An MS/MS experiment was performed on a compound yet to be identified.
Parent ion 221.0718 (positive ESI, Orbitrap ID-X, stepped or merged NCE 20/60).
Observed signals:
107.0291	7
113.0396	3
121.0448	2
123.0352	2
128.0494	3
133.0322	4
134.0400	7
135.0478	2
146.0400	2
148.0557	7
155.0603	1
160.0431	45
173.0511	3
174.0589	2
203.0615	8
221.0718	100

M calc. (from [M+H]+): 221.0718 - 1.0073 = 220.0645 Da
Only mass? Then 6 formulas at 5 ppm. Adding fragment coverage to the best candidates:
C11H9FN2O2 -1.3 ppm, 100%
C6H10ClFN6 +2.6 ppm, 5%
C12H13O2P -3.6 ppm, 13%
C14H8N2O +3.9 ppm, 5%
A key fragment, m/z 146.0400, matches C9H5FN+ derived from C11H9FN2O2 and has no counterpart in C12H13O2P.
The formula C11H9FN2O2 best accounts for the observed fragments, at -1.3 ppm and RDBE 8.
Observed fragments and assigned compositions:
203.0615 C11H8FN2O+, loss of water (H2O)
160.0431 C9H5FN2+, loss of C2H5O2
Structural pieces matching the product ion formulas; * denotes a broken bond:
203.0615 *C(=O)c1cc(C)n(-c2cccc(F)c2)n1
160.0431 *c1cc(*)n(-c2cccc(F)c2)n1
Name: 1-(3-fluorophenyl)-5-methyl-1H-pyrazole-3-carboxylic acid; Formula: C11H9FN2O2; SMILES: Cc1cc(C(=O)O)nn1-c1cccc(F)c1
